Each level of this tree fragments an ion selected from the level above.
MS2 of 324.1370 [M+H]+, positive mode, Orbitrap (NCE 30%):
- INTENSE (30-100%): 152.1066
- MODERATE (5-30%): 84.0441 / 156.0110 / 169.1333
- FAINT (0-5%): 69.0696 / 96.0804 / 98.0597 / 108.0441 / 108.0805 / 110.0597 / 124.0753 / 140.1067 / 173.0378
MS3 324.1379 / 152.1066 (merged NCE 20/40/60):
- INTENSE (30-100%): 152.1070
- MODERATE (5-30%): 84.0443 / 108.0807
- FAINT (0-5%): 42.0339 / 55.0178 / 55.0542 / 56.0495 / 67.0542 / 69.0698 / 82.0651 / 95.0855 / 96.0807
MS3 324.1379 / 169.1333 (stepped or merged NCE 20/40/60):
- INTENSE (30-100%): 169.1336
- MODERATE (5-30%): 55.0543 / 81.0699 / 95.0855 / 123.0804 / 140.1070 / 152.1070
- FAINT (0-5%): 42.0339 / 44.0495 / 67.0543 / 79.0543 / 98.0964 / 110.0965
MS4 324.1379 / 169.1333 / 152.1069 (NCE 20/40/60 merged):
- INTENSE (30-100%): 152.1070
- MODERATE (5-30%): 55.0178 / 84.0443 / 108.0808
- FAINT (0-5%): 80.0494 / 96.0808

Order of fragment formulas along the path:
C15H22N3O3S+, minus C6H8N2O2S gives C9H14NO+
C15H22N3O3S+, minus C6H5NO2S gives C9H17N2O+, minus H3N gives C9H14NO+
{"formula": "C15H21N3O3S", "smiles": "O=C(NS(=O)(=O)Cc1ccccn1)C1CC1C1CCNCC1"}
